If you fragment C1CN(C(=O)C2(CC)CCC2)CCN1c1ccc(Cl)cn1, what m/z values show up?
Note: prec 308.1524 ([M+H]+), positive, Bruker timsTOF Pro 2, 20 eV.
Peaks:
MAJOR, above 30% of base peak | 83.0857, 308.1535
MODERATE, 5-30% | 111.0808, 196.0644
CCS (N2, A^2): 171.4
